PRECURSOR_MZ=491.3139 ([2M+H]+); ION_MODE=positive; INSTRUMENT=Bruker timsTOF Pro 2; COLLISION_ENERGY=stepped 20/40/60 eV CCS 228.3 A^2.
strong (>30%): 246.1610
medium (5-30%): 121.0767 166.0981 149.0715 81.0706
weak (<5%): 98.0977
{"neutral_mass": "245.1528", "formula": "C14H19N3O", "precursor_ion": "C28H39N6O2+", "smiles": "O=C(NC1CC2CC2C1)C1CCc2cn[nH]c2C1"}
